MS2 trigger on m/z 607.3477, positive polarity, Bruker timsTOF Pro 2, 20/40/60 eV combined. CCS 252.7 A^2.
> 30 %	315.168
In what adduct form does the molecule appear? [2M+Na]+. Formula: C16H24N2O3.
